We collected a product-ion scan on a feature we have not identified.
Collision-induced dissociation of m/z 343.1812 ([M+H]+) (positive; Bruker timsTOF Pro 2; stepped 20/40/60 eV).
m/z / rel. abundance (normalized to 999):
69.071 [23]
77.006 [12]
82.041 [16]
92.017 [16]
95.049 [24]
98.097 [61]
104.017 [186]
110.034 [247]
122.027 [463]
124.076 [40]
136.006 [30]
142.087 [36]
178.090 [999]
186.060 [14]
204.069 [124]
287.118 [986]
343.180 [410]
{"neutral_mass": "342.1726", "precursor_ion": "C15H27N4O3S+", "fragments": "287.118 C11H19N4O3S+, 178.090 C7H16NO2S+, 122.027 C3H8NO2S+", "neutral_losses": "C4H8 (butene) to 287.118", "formula": "C15H26N4O3S", "rdbe": "5", "groups": "urea, pyrazole", "smiles": "CC(C)(C)n1cc(NC(=O)N2CCC(C)(C)S(=O)(=O)CC2)cn1"}
